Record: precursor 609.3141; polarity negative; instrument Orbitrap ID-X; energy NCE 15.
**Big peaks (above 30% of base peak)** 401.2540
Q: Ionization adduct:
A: [M+HCOO]-
Q: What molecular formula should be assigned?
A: C28H44N4O8
Q: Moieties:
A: amide; alcohol; secondary amine; glycoside; benzene ring; pyrazole
Q: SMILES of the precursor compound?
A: OC1C(Oc2n[nH]c(C(C)C)c2Cc2ccc(OCCCNCC(C)(C)C(N)=O)cc2C)OC(CO)C(O)C1O
Q: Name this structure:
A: Mizagliflozin
